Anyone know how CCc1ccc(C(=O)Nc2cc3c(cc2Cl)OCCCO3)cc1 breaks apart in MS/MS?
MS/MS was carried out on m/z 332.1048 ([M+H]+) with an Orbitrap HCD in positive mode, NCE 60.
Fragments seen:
133.0644 100 C9H9O+
79.0539 11 C6H7+
105.0695 10 C8H9+
123.0800 7 C8H11O+
103.0538 6 C8H7+
198.0313 2 C9H9ClNO2+
